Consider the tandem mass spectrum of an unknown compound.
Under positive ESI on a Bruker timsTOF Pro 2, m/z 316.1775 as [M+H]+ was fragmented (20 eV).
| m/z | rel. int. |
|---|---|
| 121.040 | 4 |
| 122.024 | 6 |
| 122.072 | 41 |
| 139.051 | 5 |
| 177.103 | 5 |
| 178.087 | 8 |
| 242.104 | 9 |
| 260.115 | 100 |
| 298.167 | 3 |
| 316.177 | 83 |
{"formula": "C16H21N5O2", "smiles": "CCC(C)Oc1cc(C(=O)NCc2nc(C3CC3)n[nH]2)ccn1", "name": "2-(butan-2-yloxy)-N-[(3-cyclopropyl-1H-1,2,4-triazol-5-yl)methyl]pyridine-4-carboxamide"}
